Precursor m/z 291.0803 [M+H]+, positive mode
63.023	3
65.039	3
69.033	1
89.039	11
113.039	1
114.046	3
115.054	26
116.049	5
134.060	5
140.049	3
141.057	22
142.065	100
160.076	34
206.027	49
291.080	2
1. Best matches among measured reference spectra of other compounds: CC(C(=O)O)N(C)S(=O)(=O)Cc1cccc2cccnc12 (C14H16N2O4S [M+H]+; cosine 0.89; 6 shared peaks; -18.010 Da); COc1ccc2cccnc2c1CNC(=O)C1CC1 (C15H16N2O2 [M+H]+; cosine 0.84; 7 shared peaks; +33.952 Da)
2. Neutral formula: C14H14N2O3S
3. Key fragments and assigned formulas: 206.027 C10H8NO2S+, 142.065 C10H8N+
4. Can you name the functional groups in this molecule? amide, sulfonamide, benzene ring, pyridine
5. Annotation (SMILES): C1CC1C(=O)NS(=O)(=O)Cc1cccc2cccnc12
6. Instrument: Orbitrap ID-X, MSn scans merged into one pseudo-MS2
7. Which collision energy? stepped or merged NCE 15/20/40/60
